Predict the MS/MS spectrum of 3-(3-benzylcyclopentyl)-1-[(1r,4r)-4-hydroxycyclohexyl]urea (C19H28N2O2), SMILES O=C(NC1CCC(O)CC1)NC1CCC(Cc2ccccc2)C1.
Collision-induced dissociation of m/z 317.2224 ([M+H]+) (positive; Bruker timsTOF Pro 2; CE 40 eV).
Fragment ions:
• 91.0551 100 "C7H7+"
• 81.0708 54 "C6H9+"
• 219.1495 15 "C13H19N2O+"
• 98.0970 15 "C6H12N+"
• 79.0549 12 "C6H7+"
• 159.1159 11 "C12H15+"
• 117.0706 11 "C9H9+"
• 317.2227 6 "C19H29N2O2+"
Ion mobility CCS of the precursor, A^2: 181.2
